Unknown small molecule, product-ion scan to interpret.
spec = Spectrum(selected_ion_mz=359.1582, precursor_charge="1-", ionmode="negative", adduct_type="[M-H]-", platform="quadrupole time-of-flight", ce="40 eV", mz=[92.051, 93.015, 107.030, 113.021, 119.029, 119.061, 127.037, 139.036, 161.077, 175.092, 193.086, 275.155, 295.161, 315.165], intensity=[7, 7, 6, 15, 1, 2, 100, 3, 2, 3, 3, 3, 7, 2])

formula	C20H22F2N2O2
groups	carboxylic acid; tertiary amine; benzene ring; pyridine; piperidine; aryl fluoride
smiles	O=C(O)c1cccnc1CN1CCC(CCc2ccc(F)cc2F)CC1
name	2-({4-[2-(2,4-difluorophenyl)ethyl]piperidin-1-yl}methyl)pyridine-3-carboxylic acid
